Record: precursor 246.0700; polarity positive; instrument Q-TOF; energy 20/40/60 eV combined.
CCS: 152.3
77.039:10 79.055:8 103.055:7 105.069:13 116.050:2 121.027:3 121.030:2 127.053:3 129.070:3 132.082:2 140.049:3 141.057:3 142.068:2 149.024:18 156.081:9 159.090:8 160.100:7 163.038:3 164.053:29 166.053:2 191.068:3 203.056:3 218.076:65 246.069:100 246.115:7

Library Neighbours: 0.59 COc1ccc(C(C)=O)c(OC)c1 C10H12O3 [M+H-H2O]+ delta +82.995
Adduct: [M+H-H2O]+
Formula: C12H13N3O2S
Precursor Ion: C12H12N3OS+
Groups: carboxylic acid, thioether, benzene ring
Name: 2-{[4-(3,4-dimethylphenyl)-4H-1,2,4-triazol-3-yl]sulfanyl}acetic acid
Smiles: S(CC(=O)O)c1nncn1-c1ccc(C)c(C)c1
